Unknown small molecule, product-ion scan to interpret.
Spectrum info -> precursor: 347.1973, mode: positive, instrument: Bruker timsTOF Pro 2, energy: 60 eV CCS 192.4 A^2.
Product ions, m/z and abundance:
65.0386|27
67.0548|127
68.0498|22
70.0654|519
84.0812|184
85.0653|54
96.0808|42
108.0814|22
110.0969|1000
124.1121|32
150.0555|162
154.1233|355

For [M+H]+ the neutral molecule weighs 347.1973 - 1.0073 = 346.1900.
39 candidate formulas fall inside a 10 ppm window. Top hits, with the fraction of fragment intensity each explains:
C12H26N8O2S +0.2 ppm, 99%
C19H26N2O4 +2.2 ppm, 99%
C13H27N6O3P +5.2 ppm, 99%
C12H23FN8O3 +6.7 ppm, 99%
C15H22N8O2 +10.0 ppm, 99%
The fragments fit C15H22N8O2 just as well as C19H26N2O4, but the true formula is C19H26N2O4 (+2.2 ppm, RDBE 8).
Can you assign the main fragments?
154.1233 C9H16NO+, loss of C10H11NO3
150.0555 C8H8NO2+, loss of C11H19NO2
110.0969 C7H12N+, loss of C12H15NO4
84.0812 C5H10N+, loss of C14H17NO4
70.0654 C4H8N+, loss of C15H19NO4; pyrrolinium (proline/pyrrolidine immonium)
Candidate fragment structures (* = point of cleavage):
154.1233 *C1CCCN1C1CCOCC1
150.0555 *COC(=O)c1cccc(N*)c1
70.0654 *C1CCCN1*
The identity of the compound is CCOC(=O)c1cccc(NC(=O)C2CCCN2C2CCOCC2)c1, formula C19H26N2O4.
